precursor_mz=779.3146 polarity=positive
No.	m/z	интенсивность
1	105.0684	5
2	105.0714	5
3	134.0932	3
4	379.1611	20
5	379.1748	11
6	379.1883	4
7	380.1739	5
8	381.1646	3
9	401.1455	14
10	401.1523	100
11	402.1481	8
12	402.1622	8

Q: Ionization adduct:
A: [2M+Na]+
Q: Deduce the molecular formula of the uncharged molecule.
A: C19H26N2O4S
Q: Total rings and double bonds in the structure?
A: 8
Q: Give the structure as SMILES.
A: CCN(C(=O)C1CC(=O)N(Cc2ccc(C)cc2)C1)C1CCS(=O)(=O)C1
Q: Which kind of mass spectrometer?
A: Bruker timsTOF Pro 2
Q: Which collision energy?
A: 40 eV
